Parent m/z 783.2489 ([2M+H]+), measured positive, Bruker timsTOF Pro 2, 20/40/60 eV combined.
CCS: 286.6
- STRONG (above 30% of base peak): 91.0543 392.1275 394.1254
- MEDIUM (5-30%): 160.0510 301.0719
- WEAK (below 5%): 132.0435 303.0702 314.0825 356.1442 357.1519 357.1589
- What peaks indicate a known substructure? 91.0543 = benzyl/tropylium
- Identify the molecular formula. C21H18ClN5O
- Moieties: amide, aniline nitrogen, benzene ring, aryl chloride
- Putative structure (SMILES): Cn1nnc2cc(C(=O)Nc3ccc(NCc4ccccc4)c(Cl)c3)ccc21
- Compound: N-[4-(benzylamino)-3-chlorophenyl]-1-methyl-1H-1,2,3-benzotriazole-5-carboxamide
